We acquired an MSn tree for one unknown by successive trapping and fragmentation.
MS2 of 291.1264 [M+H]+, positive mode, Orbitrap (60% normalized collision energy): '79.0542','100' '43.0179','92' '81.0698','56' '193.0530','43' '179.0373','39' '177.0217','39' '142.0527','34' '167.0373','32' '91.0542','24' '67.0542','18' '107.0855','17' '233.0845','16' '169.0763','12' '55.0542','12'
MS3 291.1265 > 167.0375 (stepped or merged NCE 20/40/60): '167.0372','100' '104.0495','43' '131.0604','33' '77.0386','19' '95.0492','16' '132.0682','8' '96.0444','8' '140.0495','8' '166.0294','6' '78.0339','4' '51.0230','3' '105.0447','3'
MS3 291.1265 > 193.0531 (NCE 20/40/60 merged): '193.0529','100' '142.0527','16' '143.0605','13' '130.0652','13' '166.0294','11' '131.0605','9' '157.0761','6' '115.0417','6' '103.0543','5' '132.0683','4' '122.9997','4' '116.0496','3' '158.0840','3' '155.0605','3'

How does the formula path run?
C16H20ClN2O+ -(C8H12O)-> C8H8ClN2+
C16H20ClN2O+ -(C6H10O)-> C10H10ClN2+
{"formula": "C16H19ClN2O", "smiles": "C1(C)(O)CC2CCC(C1)N2c1ccc(C#N)c(Cl)c1C"}
